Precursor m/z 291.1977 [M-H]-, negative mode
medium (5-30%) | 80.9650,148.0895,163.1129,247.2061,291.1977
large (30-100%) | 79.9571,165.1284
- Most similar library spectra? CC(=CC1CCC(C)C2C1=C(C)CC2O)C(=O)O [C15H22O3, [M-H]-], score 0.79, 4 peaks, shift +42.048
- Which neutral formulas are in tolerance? C15H29FO4 (0.0 ppm), C18H28O3 (+3.9 ppm), C16H25FN4 (-4.6 ppm); 5 CHNOPSFCl formulas within 5 ppm
- Neutral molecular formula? C18H28O3
- Which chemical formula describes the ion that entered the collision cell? C18H27O3-
- MS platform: Orbitrap ID-X
- Collision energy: NCE 45
